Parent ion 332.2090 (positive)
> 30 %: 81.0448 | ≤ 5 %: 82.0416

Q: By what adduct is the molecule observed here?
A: [M+H]+
Q: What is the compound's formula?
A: C17H25N5O2
Q: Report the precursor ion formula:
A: C17H26N5O2+
Q: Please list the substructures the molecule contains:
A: tertiary amine; pyrrolidine; pyrazole
Q: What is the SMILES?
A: Cc1nnc(C23COCC2CN(Cc2cnn(C(C)(C)C)c2)C3)o1
Q: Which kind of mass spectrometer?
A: Bruker timsTOF Pro 2
Q: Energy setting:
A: 60 eV
Q: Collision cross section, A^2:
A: 184.9
